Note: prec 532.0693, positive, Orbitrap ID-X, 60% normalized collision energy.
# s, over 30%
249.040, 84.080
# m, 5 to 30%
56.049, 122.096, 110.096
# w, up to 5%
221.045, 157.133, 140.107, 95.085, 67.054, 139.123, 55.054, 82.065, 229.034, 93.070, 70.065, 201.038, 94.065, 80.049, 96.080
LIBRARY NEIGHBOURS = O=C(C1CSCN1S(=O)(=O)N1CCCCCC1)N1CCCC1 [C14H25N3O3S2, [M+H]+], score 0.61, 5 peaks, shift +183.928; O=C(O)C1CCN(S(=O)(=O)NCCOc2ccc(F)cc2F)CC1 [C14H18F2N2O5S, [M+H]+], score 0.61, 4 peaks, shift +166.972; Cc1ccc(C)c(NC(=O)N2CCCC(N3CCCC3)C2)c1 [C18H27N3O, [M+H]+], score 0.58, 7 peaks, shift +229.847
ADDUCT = [M+H]+
NEUTRAL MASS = 531.0631
FORMULA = C21H21F3IN3O2
PRECURSOR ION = C21H22F3IN3O2+
FRAGMENTS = 249.040 C13H6F3NO+, 221.045 C12H6F3N+, 157.133 C8H17N2O+, 122.096 C8H12N+, 110.096 C7H12N+, 84.080 C5H10N+, 56.049 C3H6N+
CLASS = Benzene and substituted derivatives / Benzoic acids and derivatives
SMILES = O=C(c1ccc(F)c(F)c1Nc1ccc(I)cc1F)N1CC(O)(C2CCCCN2)C1
NAME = Cobimetinib
